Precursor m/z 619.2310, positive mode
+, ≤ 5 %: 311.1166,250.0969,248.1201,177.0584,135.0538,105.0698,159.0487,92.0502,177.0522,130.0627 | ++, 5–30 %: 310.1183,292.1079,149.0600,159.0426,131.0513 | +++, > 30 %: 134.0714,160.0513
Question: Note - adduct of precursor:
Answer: [2M+H]+
Question: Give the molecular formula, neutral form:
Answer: C17H15N3O3
Question: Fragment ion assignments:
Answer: 310.1183 C17H16N3O3+; 160.0513 C8H6N3O+; 134.0714 C7H8N3+
Question: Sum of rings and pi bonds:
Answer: 12
Question: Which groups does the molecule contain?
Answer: carboxylic acid; amide; benzene ring; imidazole
Question: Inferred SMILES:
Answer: c1cccc2nc(NC(=O)CCc3ccccc3C(=O)O)[nH]c12
Question: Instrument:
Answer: Bruker timsTOF Pro 2
Question: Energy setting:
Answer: 60 eV
Question: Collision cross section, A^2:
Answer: 251.7
